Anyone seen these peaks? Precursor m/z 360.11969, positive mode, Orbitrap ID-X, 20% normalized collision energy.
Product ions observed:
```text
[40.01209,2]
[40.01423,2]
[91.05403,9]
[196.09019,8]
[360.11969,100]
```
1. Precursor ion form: [M+H]+
2. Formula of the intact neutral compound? C18H21N3OS2
3. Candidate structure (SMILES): O=C(CSCc1ccccc1)N1CC2CN(c3nccs3)CC2C1
